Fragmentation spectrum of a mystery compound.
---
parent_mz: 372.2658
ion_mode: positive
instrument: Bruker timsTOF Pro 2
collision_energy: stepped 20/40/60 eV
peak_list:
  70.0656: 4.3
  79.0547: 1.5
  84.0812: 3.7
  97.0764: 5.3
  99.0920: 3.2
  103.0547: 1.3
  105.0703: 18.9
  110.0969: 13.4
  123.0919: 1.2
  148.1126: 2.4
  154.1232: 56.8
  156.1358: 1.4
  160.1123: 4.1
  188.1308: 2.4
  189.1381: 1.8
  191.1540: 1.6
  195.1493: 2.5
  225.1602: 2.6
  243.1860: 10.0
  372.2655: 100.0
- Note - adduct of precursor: [M+H]+
- If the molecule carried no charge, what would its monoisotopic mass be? 371.2573
- Give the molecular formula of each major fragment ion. 243.1860 C16H23N2+, 154.1232 C9H16NO+, 110.0969 C7H12N+, 105.0703 C8H9+, 97.0764 C5H9N2+
- Formula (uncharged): C22H33N3O2
- Proposed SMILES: O=C1C(N2CCN(CCc3ccccc3)CC2)CCCN1C1CCOCC1
